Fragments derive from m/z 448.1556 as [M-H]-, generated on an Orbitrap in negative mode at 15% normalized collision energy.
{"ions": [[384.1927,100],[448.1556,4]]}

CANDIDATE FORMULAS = C18H25F6NO5 (-1.8 ppm), C21H27N3O6S (+1.8 ppm), C12H32N7O5PS2 (-3.4 ppm), C19H25Cl2N9 (+4.2 ppm); 101 CHNOPSFCl formulas within 5 ppm
FORMULA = C21H27N3O6S
NEUTRAL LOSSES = O2S (sulfur dioxide) to 384.1927
GROUPS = amide; aniline nitrogen; sulfonamide; benzene ring
SMILES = CCOc1cc(C(=O)Nc2ccc3c(c2)N(C)S(=O)(=O)N3C)cc(OCC)c1OCC
